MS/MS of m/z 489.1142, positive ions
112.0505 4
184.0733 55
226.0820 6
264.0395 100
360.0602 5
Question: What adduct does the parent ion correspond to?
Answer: [M]+
Question: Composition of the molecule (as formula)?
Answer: C14H27N4O11P2+
Question: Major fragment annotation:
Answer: 264.0395 C5H16NO7P2+; 226.0820 C9H12N3O4+; 184.0733 C5H15NO4P+
Question: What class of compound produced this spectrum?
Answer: Pyrimidine nucleotides / Pyrimidine ribonucleotides
Question: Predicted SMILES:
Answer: C[N+](C)(C)CCOP(=O)(O)OP(=O)(O)OCC1OC(n2ccc(N)nc2=O)C(O)C1O
Question: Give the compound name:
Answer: CDP-choline
Question: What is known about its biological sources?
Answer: Homo sapiens, Caenorhabditis elegans
Question: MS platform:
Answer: Orbitrap ID-X
Question: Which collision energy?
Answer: NCE 30%
